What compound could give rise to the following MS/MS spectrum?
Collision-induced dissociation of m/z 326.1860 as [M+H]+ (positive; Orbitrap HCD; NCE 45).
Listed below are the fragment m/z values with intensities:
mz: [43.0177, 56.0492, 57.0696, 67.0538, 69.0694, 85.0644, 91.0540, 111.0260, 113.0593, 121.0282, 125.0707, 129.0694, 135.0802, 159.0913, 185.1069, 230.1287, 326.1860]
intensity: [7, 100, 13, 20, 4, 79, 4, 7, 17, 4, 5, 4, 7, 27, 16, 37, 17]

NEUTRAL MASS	325.1790
PRECURSOR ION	C19H24N3O2+
DIAGNOSTIC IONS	57.0696 = butyl cation
FORMULA	C19H23N3O2
RDBE	10
GROUPS	amide; benzene ring; imidazole
SMILES	O=C(C1CCOCC1)N1CC(n2c(C3CC3)nc3ccccc32)C1
